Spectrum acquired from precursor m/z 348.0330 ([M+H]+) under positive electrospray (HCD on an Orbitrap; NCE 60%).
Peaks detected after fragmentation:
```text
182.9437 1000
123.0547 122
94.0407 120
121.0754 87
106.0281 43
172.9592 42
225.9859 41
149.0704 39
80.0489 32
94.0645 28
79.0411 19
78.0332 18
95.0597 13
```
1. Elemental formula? C15H14BrN3O2
2. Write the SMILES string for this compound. O=C(NCCNC(=O)c1ccccc1Br)c1ccncc1
3. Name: N-{2-[(2-bromobenzoyl)amino]ethyl}isonicotinamide
